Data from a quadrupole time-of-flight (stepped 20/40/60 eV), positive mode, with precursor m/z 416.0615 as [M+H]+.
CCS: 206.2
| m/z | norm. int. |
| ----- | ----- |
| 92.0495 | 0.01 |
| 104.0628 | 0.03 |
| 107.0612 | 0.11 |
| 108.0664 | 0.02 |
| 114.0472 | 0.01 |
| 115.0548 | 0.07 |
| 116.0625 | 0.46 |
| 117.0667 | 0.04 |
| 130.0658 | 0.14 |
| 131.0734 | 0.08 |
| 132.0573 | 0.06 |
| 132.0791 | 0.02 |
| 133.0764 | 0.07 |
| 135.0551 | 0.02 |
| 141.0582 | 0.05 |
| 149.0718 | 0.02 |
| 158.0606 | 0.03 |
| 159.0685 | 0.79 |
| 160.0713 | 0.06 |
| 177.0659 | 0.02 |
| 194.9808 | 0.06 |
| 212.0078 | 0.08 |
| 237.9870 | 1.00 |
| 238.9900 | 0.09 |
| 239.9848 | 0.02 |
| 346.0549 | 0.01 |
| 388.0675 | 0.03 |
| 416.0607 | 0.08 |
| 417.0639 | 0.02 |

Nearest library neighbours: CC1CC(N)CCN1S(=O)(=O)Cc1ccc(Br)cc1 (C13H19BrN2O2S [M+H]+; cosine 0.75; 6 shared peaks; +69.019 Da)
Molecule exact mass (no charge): 415.0532
Predicted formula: C19H18BrN3O3
Double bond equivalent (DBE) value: 12
Q: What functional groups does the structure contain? amide; benzene ring; aryl bromide
Output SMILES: CC(=O)Nc1ccc(NC(=O)C(=O)N2CCc3cc(Br)ccc3C2)cc1
